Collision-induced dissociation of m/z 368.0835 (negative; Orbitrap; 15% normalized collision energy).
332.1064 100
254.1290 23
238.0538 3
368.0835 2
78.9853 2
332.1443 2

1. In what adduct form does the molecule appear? [M+Cl]-
2. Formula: C16H19N3O3S
3. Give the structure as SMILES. Cc1ccc(C)c(N(CC(=O)Nc2cccnc2)S(C)(=O)=O)c1
